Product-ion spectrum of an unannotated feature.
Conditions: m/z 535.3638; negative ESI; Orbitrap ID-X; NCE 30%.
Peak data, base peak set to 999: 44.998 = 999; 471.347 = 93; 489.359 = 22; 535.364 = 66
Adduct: [M+HCOO]-
Neutral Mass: 490.3658
Precursor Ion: C31H51O7-
Fragments: 471.347 C30H47O4-
Formula: C30H50O5
Rdbe: 6
Class: Prenol lipids
Groups: ketone; alcohol; steroid-type tetracycle
Name: Alisol A
Smiles: CC(CC(O)C(O)C(C)(C)O)C1=C2CC(O)C3C4(C)CCC(=O)C(C)(C)C4CCC3(C)C2(C)CC1
Reported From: Alisma plantago-aquatica
